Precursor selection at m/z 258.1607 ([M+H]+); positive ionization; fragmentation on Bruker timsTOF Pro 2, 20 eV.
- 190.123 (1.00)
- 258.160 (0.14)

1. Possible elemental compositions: C12H20FN3O2 (-2.1 ppm), C15H19N3O (+2.4 ppm), C8H16FN9 (+8.4 ppm); 8 CHNOPSFCl formulas within 10 ppm
2. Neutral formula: C15H19N3O
3. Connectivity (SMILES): c1cnn(Cc2cccc(NC(=O)C(C)(C)C)c2)c1
